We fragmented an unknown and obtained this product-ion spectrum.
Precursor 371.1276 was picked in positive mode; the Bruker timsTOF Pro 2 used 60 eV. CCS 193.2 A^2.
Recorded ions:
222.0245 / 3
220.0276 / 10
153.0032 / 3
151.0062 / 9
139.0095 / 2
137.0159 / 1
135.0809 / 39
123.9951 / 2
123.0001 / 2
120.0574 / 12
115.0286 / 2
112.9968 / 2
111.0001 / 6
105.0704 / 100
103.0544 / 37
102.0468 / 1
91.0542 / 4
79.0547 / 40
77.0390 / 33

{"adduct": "[M+H]+", "formula": "C19H19ClN4O2", "groups": "amide; methoxy; benzene ring; aryl chloride", "smiles": "COc1ccccc1C(C)NC(=O)c1nn(-c2cccc(Cl)c2)nc1C"}
